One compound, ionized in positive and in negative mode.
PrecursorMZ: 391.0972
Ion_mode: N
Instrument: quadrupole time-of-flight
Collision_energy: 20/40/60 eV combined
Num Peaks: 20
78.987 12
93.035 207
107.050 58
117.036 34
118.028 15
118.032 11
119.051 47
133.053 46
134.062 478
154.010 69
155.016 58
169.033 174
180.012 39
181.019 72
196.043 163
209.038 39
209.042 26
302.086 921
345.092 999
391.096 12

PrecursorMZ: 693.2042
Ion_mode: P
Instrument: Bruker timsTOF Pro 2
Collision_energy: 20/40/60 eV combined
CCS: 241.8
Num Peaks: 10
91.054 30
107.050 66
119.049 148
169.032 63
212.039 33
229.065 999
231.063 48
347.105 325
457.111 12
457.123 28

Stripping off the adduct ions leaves 346.0990 from 391.0972 as [M+HCOO]-; 346.0985 from 693.2042 as [2M+H]+.
FORMULA	C17H18N2O4S
FRAGMENTS	from the [M+HCOO]- precursor, 345.092 C17H17N2O4S-; 302.086 C16H16NO3S-; 169.033 C8H9O2S-; 134.062 C8H8NO-; 93.035 C6H5O-
SMILES	CS(=O)(=O)c1ccc(CNC(=O)NC2COc3ccccc32)cc1
NAME	3-(2,3-dihydro-1-benzofuran-3-yl)-1-[(4-methanesulfonylphenyl)methyl]urea
